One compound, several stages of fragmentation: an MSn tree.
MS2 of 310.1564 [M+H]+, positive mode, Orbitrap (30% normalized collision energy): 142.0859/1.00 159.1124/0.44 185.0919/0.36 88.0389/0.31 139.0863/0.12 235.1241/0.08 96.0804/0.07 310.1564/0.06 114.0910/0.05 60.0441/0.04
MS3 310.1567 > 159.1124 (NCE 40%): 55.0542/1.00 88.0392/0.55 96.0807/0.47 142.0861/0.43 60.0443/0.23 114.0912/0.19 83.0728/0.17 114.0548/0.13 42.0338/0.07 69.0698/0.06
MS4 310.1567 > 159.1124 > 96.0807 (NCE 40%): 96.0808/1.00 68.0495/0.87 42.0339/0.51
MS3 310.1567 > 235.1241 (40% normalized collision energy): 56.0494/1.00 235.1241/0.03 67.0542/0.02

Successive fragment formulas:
C15H21FN3O3+ -(C8H6FNO)-> C7H15N2O2+ -(CH5NO2)-> C6H10N+
C15H21FN3O3+ -(C2H5NO2)-> C13H16FN2O+
1. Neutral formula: C15H20FN3O3
2. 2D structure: N(C(=O)NC1CCN(CC(=O)O)CC1)c1cc(C)cc(F)c1
